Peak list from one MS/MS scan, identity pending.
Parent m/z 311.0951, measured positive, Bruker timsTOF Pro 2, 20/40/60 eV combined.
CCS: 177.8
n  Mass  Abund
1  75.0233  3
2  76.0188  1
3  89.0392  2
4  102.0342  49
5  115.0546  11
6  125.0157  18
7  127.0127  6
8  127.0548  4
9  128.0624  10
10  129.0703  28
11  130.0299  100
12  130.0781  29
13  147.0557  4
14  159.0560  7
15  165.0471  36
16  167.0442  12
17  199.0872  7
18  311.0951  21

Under [M+H]+, neutral M equals 311.0951 - 1.0073 = 310.0878 Da.
formula_candidates=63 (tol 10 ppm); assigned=C18H15ClN2O; error=+1.7 ppm; rdbe=12
Key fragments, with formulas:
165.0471 C10H10Cl+, loss of C8H6N2O
130.0781 C10H10+, loss of C8H6ClN2O
130.0299 C8H4NO+, loss of C10H12ClN
129.0703 C10H9+, loss of C8H7ClN2O
102.0342 C7H4N+, loss of C11H12ClNO
Product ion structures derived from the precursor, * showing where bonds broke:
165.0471 *CCCC(*)c1ccc(Cl)cc1
130.0299 *C(=O)c1cccc(C#N)c1
102.0342 *c1cccc(C#N)c1
The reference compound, N#Cc1cccc(C(=O)N2CCCC2c2ccc(Cl)cc2)c1, has the formula C18H15ClN2O.
